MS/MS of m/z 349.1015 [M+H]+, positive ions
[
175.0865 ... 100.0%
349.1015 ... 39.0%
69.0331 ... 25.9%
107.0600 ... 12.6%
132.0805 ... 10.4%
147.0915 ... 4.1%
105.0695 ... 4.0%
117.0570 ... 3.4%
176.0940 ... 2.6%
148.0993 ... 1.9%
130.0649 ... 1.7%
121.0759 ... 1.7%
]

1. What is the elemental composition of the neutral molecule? C17H17FN2O3S
2. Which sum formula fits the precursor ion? C17H18FN2O3S+
3. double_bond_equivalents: 10
4. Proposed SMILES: Cc1cc(S(=O)(=O)Nc2ccc(N3CCCC3=O)cc2)ccc1F
5. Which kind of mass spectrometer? Orbitrap ID-X
6. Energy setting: stepped or merged NCE 20/30/60
